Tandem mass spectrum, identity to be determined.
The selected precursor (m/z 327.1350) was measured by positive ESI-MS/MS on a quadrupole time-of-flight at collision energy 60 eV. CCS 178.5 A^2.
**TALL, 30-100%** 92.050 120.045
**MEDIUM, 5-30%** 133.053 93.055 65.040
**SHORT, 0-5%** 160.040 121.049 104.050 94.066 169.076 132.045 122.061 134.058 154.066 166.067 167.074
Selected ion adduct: [M+H]+. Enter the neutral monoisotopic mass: 326.1267. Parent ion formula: C18H19N2O4+. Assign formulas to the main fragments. 133.053 C8H7NO+; 120.045 C7H6NO+; 92.050 C6H6N+. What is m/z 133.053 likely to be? C8H7NO+. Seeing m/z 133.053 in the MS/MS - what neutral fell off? C10H12NO3. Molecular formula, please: C18H18N2O4. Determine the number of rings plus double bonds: 11. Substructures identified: ester; amide; benzene ring; pyridine. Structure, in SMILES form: CCOC(=O)c1ccc2c(c1)N(C(=O)c1cncc(C)c1)CCO2. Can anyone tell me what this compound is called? ethyl 4-(5-methylpyridine-3-carbonyl)-3,4-dihydro-2H-1,4-benzoxazine-6-carboxylate.
